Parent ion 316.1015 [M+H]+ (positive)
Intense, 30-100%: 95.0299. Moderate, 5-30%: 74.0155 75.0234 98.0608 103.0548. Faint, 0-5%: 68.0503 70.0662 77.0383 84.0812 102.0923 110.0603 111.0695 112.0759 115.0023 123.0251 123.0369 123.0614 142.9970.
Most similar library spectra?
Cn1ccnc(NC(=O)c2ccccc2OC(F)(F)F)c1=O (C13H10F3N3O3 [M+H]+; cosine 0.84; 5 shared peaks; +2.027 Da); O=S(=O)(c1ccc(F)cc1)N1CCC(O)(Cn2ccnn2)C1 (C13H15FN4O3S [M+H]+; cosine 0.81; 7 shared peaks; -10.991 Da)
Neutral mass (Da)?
315.0941
What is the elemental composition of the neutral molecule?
C14H18FNO4S
Can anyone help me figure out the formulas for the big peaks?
142.9970 C6H4FOS+; 98.0608 C5H8NO+; 95.0299 C6H4F+; 84.0812 C5H10N+; 77.0383 C6H5+; 75.0234 C6H3+; 74.0155 C6H2+
Informative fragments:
77.0383 = phenyl
Proposed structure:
c1(S(=O)(=O)C(C)C(=O)N(C)C2CC(O)C2)ccc(F)cc1
Which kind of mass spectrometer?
Bruker timsTOF Pro 2
Energy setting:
60 eV
Collision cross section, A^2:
167.0
